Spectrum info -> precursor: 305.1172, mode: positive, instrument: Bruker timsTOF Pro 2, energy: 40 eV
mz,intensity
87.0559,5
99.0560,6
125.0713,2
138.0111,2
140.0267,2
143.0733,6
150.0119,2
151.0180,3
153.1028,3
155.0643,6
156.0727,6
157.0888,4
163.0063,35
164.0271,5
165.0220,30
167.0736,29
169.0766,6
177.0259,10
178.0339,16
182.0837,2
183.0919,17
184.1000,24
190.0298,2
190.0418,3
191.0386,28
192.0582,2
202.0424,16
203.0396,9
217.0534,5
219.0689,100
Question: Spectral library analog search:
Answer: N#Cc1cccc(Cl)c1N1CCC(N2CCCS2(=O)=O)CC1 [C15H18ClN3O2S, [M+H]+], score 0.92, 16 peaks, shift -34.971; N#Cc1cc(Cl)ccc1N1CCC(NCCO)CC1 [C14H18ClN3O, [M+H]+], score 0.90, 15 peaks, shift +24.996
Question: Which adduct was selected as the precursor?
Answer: [M+H]+
Question: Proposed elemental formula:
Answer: C15H17ClN4O
Question: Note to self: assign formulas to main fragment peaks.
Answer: 219.0689 C12H12ClN2+; 165.0220 C8H6ClN2+; 163.0063 C8H4ClN2+
Question: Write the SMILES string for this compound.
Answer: N#Cc1cc(Cl)ccc1N1CCCC(N2CCNC2=O)C1
